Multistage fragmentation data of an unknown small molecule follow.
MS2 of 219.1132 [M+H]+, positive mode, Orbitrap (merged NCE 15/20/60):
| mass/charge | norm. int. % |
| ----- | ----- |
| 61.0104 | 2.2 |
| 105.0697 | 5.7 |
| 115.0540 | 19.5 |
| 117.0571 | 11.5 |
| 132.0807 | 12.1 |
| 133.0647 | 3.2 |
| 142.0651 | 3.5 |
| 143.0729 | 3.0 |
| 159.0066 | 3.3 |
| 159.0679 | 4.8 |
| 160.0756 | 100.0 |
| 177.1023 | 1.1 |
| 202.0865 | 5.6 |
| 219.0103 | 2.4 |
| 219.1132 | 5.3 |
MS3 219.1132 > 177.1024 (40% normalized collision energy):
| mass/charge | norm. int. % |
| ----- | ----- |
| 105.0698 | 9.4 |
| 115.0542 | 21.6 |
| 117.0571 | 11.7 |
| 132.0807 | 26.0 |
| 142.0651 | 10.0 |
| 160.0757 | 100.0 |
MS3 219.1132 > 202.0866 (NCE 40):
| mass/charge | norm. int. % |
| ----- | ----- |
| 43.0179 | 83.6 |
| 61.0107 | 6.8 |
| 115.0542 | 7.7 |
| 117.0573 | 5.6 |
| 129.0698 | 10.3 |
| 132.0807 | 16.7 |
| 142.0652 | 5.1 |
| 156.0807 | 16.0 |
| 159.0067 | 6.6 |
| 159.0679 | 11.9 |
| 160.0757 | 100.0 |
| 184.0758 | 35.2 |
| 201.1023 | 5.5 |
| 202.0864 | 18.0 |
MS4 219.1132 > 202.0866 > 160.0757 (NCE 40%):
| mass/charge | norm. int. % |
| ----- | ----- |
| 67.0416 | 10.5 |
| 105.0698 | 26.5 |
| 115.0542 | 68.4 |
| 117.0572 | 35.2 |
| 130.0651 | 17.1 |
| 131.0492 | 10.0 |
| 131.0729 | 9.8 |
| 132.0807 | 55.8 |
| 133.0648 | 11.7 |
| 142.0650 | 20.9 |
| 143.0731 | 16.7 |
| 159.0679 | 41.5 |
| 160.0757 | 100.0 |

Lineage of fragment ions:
C12H15N2O2+ -(C2H2O)-> C10H13N2O+
C12H15N2O2+ -(H3N)-> C12H12NO2+ -(C2H2O)-> C10H10NO+
Formula	C12H14N2O2
Class	Indoles and derivatives / Hydroxyindoles
Np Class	Alkaloids > Tryptophan alkaloids
Name	N-Acetyl-5-hydroxytryptamine
Smiles	CC(=O)NCCc1c[nH]c2ccc(O)cc12
